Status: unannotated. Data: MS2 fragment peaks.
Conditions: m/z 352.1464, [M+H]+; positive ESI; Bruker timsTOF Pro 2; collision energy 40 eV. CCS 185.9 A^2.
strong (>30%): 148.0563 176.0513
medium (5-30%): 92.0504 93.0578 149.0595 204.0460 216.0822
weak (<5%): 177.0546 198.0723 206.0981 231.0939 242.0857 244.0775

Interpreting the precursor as [M+H]+ gives M = 352.1464 - 1.0073, i.e. 351.1391 Da.
Accurate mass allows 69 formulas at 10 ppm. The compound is C20H18FN3O2 (+2.3 ppm, 13 rings plus double bonds).
Which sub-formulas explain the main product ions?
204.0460 C11H7FNO2+, loss of C9H12N2
176.0513 C10H7FNO+, loss of C10H12N2O
148.0563 C9H7FN+, loss of C11H12N2O2
93.0578 C6H7N+, loss of C14H12FN2O2
For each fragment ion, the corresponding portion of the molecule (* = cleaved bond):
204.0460 *C(=O)c1cc(O)nc2c(F)cc(C)cc12
176.0513 *c1cc(O)nc2c(F)cc(C)cc12
93.0578 *Cc1ccccn1
Conclusion: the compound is c1(CN(C(=O)c2cc(O)nc3c(F)cc(C)cc23)C2CC2)ccccn1, formula C20H18FN3O2.
